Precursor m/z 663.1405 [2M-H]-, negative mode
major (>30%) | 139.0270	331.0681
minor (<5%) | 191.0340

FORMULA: C15H13FN4O2S
SMILES: Cc1sc(C(=O)NCc2n[nH]c(=O)[nH]2)cc1-c1ccc(F)cc1
NAME: 4-(4-fluorophenyl)-5-methyl-N-[(5-oxo-4,5-dihydro-1H-1,2,4-triazol-3-yl)methyl]thiophene-2-carboxamide
INSTRUMENT: Bruker timsTOF Pro 2
COLLISION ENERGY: 20/40/60 eV combined
CCS: 232.3
